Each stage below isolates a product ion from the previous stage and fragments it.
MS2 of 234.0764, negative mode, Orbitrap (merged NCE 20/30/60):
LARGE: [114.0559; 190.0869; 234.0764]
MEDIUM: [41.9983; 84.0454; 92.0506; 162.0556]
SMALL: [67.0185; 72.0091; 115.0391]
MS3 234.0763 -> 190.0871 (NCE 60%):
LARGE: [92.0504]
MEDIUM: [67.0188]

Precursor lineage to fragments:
C12H12NO4- -(CO2)-> C11H12NO2-
1. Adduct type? [M-H]-
2. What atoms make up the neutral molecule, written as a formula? C12H13NO4
3. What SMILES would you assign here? O=C(O)c1cccc(NC(=O)C2CCCO2)c1
